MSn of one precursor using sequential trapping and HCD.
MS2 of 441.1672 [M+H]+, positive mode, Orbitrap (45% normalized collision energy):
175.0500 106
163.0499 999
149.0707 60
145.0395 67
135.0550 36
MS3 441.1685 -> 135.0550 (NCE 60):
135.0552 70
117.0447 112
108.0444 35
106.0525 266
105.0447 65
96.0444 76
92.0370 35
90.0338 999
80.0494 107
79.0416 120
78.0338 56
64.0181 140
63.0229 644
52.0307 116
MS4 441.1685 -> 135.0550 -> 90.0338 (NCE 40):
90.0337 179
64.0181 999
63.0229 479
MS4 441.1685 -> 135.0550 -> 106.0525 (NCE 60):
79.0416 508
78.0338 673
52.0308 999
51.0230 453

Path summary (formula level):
C24H21N6O3+ -(C17H14N4O2)-> C7H7N2O+ -(CH3NO)-> C6H4N+
C24H21N6O3+ -(C17H14N4O2)-> C7H7N2O+ -(CHO)-> C6H6N2+
1. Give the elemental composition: C24H20N6O3
2. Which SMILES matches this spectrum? COc1ccn2c(C(=O)Nc3ccc(NC(=O)c4cc5ccccn5n4)cc3C)cnc2c1
